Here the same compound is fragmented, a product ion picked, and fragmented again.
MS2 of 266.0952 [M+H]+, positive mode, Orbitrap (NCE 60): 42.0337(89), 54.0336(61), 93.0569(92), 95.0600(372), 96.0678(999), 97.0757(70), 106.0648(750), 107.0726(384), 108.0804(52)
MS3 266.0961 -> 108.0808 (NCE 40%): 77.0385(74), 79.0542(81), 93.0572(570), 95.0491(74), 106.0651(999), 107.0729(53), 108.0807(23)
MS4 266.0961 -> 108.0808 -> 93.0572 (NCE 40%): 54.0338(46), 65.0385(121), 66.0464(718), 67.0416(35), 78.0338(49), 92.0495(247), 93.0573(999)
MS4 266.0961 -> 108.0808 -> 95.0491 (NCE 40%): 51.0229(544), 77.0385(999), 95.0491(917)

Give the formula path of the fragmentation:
C12H16N3O2S+ -(C5H6N2O2S)-> C7H10N+ -(CH3)-> C6H7N+
Suggest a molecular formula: C12H15N3O2S. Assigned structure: Cc1n[nH]c(C)c1S(=O)(=O)N(C)c1ccccc1.
